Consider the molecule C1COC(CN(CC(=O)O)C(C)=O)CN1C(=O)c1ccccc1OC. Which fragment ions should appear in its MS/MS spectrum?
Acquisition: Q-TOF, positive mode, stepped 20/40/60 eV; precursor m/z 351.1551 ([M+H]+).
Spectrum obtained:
77.0386=15
79.0542=2
92.0259=5
135.0445=100
171.1131=2
199.1083=5
309.1443=7
351.1555=10
CCS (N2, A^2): 177.9
